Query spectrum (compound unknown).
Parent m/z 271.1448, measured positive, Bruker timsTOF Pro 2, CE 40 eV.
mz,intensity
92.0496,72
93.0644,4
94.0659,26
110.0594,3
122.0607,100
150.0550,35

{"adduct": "[M+H]+", "formula": "C16H18N2O2", "smiles": "CCN(C(=O)Cn1cccc(C)c1=O)c1ccccc1"}
